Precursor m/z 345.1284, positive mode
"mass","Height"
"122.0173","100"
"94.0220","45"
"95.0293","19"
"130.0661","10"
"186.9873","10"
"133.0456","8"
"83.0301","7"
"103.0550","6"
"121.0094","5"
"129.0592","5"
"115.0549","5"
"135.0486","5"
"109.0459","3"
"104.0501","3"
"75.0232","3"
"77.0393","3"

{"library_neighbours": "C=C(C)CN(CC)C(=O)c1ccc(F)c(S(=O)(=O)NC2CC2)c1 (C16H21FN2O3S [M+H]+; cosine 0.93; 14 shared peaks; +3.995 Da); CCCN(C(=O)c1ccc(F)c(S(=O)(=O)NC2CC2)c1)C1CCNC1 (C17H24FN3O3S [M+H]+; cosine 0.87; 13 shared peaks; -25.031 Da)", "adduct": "[M+H]+", "formula": "C15H21FN2O4S", "fragments": "186.9873 C7H4FO3S+, 122.0173 C7H3FO+, 121.0094 C7H2FO+, 95.0293 C6H4F+, 94.0220 C6H3F+", "rdbe": "6", "smiles": "CCCC(O)CNC(=O)c1ccc(F)c(S(=O)(=O)NC2CC2)c1", "instrument": "Bruker timsTOF Pro 2", "collision_energy": "60 eV", "ccs": "186.3"}
